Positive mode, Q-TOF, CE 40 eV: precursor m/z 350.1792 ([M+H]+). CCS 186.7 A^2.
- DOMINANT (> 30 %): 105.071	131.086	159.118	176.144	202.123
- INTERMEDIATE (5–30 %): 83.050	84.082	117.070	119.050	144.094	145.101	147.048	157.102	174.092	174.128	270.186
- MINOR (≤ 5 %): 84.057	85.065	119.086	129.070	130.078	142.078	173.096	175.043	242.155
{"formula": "C19H27NO3S", "smiles": "O=C(CC1(CS(C)(=O)=O)CC1)N1CCC(c2ccccc2C)CC1"}
